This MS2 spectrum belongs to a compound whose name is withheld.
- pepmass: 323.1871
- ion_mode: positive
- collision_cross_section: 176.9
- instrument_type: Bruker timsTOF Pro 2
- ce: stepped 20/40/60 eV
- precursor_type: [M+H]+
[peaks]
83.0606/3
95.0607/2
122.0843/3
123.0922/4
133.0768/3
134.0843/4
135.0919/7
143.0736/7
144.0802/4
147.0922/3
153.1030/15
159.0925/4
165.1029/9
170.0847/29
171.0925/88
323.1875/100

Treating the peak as [M+H]+ leaves a neutral of 323.1871 - 1.0073 = 322.1798 Da.
Searched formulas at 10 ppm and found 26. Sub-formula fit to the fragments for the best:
C19H22N4O +1.4 ppm, 98%
C16H23FN4O2 -2.1 ppm, 98%
C17H27N2O2P -3.7 ppm, 98%
Fragment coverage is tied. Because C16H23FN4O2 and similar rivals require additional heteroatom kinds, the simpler C19H22N4O is chosen (+1.4 ppm; RDBE 11).
Assigned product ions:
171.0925 C11H11N2+, loss of C8H12N2O
170.0847 C11H10N2+, loss of C8H13N2O
165.1029 C9H13N2O+, loss of C10H10N2
153.1030 C8H13N2O+, loss of C11H10N2
143.0736 C10H9N+, loss of C9H14N3O
135.0919 C8H11N2+, loss of C11H12N2O
134.0843 C8H10N2+, loss of C11H13N2O
Pretty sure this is Cc1cc(NCC2CCOC2c2nccn2C)c2ccccc2n1 - formula checks out as C19H22N4O.
A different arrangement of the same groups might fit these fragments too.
